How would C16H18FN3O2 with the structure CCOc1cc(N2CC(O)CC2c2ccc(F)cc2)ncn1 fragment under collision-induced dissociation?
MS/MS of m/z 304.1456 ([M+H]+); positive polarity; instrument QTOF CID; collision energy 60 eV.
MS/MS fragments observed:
[82.028, 62]
[96.031, 11]
[109.045, 17]
[110.023, 33]
[125.059, 11]
[127.054, 81]
[133.045, 29]
[139.054, 6]
[145.045, 15]
[146.053, 100]
[154.061, 9]
[158.052, 5]
[159.061, 48]
[184.055, 8]
[185.064, 80]
[214.065, 5]
Collision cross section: 166.8
